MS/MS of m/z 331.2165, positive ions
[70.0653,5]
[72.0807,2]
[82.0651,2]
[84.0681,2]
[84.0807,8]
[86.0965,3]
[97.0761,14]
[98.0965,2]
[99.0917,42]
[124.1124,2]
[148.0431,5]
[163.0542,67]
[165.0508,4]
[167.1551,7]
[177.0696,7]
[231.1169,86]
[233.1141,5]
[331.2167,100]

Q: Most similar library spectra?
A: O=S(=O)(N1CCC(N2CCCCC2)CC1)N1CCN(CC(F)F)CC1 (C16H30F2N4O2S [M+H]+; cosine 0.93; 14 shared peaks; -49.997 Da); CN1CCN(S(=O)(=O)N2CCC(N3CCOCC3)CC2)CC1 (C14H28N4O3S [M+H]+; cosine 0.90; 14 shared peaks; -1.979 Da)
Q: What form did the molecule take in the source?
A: [M+H]+
Q: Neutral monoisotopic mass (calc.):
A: 330.2089
Q: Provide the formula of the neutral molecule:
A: C15H30N4O2S
Q: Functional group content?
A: tertiary amine; sulfonamide; piperidine; piperazine
Q: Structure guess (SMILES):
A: CN1CCN(S(=O)(=O)N2CCC(N3CCCCC3)CC2)CC1
Q: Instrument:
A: Bruker timsTOF Pro 2
Q: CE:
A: stepped 20/40/60 eV
Q: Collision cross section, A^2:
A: 174.3
